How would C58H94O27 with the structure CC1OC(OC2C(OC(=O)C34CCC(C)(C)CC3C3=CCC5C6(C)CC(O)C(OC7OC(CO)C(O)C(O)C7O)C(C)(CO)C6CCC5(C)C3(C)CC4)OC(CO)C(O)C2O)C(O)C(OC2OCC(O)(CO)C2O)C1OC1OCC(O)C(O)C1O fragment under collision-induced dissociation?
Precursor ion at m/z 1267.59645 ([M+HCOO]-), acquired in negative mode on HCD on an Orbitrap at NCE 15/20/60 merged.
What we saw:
>30%: 71.01313 [C3H3O2-] 73.02883 [C3H5O2-] 85.02882 [C4H5O2-] 89.02382 [C3H5O3-] 101.02366 [C4H5O3-] 115.03909 [C5H7O3-] 131.03410 [C5H7O4-] 143.03396 [C6H7O4-]
